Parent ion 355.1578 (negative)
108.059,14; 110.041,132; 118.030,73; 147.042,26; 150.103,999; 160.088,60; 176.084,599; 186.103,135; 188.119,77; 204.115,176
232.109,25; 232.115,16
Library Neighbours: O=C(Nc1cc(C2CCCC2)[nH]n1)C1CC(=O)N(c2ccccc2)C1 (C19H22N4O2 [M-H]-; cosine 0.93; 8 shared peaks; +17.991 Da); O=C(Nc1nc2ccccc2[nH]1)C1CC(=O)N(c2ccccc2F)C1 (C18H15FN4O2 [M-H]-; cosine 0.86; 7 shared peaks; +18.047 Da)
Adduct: [M-H]-
Candidate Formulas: C13H29ClN4O3S (+0.5 ppm), C19H21FN4O2 (+0.6 ppm), C12H18F2N10O (+5.0 ppm); 59 CHNOPSFCl formulas within 10 ppm
Formula: C19H21FN4O2
Smiles: O=C(Nc1cc(C2CCCC2)[nH]n1)C1CC(=O)N(c2ccccc2F)C1
Instrument: Bruker timsTOF Pro 2
Collision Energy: 60 eV
Ccs: 196.3
